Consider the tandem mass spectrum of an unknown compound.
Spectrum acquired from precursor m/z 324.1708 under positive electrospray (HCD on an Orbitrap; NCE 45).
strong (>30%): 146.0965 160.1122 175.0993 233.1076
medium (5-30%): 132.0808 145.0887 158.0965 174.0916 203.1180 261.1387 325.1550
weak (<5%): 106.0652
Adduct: [M+H]+
Neutral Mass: 323.1634
Precursor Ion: C19H22N3O2+
Formula: C19H21N3O2
Smiles: Cc1ccc(NC2CCCN(c3ccccc3)C2=O)cc1C(N)=O
